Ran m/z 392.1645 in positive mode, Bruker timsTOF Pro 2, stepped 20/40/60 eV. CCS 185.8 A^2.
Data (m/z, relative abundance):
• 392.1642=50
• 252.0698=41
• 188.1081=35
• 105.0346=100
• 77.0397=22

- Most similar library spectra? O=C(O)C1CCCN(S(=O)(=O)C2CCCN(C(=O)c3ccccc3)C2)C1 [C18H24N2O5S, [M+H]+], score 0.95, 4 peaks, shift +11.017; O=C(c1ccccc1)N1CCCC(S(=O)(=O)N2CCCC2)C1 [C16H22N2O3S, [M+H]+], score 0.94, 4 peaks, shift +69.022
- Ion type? [M+H]+
- Formula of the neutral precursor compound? C19H25N3O4S
- Note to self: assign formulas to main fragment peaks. 252.0698 C12H14NO3S+; 188.1081 C12H14NO+; 105.0346 C7H5O+
- What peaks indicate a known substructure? 105.0346 = benzoyl; 77.0397 = phenyl
- Functional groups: amide, sulfonamide, benzene ring, piperidine
- Structure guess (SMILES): CC(C)c1cc(CNS(=O)(=O)C2CCCN(C(=O)c3ccccc3)C2)on1
